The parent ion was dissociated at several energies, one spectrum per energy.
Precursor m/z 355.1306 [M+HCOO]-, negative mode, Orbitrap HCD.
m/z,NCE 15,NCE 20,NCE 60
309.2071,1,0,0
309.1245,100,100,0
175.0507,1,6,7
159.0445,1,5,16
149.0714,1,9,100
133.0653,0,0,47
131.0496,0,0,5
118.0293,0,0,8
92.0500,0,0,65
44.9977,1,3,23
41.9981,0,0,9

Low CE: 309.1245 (C18H17N2O3-) most intense. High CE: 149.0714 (C8H9N2O-) most intense.
fragments	309.1245 C18H17N2O3-; 159.0445 C10H7O2-; 149.0714 C8H9N2O-; 133.0653 C9H9O-; 92.0500 C6H6N-
formula	C18H18N2O3
smiles	CNC(=O)c1cccc(NC(=O)C2CCOc3ccccc32)c1
